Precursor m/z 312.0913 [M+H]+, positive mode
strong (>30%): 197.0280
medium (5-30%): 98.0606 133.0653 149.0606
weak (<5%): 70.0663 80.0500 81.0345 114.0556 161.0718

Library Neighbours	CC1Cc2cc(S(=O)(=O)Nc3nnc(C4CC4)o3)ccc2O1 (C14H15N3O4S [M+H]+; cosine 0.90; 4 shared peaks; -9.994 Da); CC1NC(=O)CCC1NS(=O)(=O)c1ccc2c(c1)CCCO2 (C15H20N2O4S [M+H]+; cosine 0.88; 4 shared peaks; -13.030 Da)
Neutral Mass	311.0827
Candidate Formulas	C14H17NO5S (+4.1 ppm), C10H8F3N9 (-4.7 ppm), C8H17ClF3N3O4 (-6.3 ppm), C9H18ClN5O3S (+6.9 ppm), C9H17F4NO4S (+8.3 ppm); 52 CHNOPSFCl formulas within 10 ppm
Formula	C14H17NO5S
Groups	carboxylic acid, sulfonamide, benzene ring
Smiles	CC1Cc2cc(S(=O)(=O)NC3CC(C(=O)O)C3)ccc2O1
Instrument	Bruker timsTOF Pro 2
Collision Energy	20 eV
Ccs	247.7
